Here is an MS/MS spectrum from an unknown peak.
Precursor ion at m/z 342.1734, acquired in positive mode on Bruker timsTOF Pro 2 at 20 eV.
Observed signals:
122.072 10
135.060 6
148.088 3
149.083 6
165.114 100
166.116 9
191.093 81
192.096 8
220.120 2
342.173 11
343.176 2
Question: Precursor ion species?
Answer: [M+H]+
Question: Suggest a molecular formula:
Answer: C18H20FN5O
Question: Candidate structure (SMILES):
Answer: O=C(NC1CC1c1ccc(F)cc1)N1CCN(c2cnccn2)CC1
